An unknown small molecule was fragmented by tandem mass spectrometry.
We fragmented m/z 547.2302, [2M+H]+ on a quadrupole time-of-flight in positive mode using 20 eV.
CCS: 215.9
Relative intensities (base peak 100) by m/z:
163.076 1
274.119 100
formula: C14H15N3O3
smiles: Oc1cc(NCc2ccc3c(c2)OCCCO3)ncn1
